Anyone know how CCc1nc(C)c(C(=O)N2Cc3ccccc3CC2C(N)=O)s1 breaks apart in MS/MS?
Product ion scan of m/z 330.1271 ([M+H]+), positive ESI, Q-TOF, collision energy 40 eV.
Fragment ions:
70.9954   61 / 113.0296   42 = C5H7NS+ / 126.0374   457 = C6H8NS+ / 128.0529   160 = C6H10NS+ / 130.0652   41 = C9H8N+ / 132.0807   143 = C9H10N+ / 154.0324   1000 = C7H8NOS+ / 187.0510   20 = C10H7N2O2+ / 226.0640   34 = C9H12N3O2S+
